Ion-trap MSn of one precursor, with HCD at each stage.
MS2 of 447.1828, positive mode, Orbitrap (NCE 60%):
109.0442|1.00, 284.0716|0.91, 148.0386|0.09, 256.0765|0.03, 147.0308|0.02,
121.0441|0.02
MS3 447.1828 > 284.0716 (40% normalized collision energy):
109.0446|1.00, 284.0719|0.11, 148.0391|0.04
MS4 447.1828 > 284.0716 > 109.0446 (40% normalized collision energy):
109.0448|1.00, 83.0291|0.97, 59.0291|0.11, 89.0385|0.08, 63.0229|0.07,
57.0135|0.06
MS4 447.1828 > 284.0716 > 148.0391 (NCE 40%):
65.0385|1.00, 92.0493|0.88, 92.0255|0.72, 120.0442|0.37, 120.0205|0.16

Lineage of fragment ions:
C25H24FN4O3+ -(C9H13N3)-> C16H11FNO3+ -(C9H5NO3)-> C7H6F+
C25H24FN4O3+ -(C9H13N3)-> C16H11FNO3+ -(C8H5FO)-> C8H6NO2+
adduct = [M+H]+
formula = C25H23FN4O3
smiles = O=C1COc2ccc(C(=O)N3CCN(c4ccccn4)CC3)cc2N1Cc1ccc(F)cc1
name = 4-[(4-FLUOROPHENYL)METHYL]-6-[4-(PYRIDIN-2-YL)PIPERAZINE-1-CARBONYL]-3,4-DIHYDRO-2H-1,4-BENZOXAZIN-3-ONE
